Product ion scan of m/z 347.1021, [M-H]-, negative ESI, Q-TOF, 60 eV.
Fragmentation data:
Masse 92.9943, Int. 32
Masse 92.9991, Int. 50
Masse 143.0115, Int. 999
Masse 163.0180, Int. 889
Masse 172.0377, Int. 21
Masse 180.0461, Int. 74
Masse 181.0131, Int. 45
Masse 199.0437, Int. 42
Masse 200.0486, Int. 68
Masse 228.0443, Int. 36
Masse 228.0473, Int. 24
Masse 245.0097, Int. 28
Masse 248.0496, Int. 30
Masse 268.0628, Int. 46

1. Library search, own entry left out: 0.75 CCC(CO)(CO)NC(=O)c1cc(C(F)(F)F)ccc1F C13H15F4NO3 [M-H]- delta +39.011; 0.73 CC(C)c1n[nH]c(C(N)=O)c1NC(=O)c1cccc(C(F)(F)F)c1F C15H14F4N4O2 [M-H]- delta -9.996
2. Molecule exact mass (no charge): 348.1097
3. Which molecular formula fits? C15H16F4N2O3
4. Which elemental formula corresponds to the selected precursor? C15H15F4N2O3-
5. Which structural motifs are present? amide; alcohol; benzene ring; piperidine; trifluoromethyl; aryl fluoride
6. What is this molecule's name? 2-{1-[3-fluoro-5-(trifluoromethyl)benzoyl]-3-hydroxypiperidin-3-yl}acetamide
7. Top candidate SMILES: NC(=O)CC1(O)CCCN(C(=O)c2cc(F)cc(C(F)(F)F)c2)C1
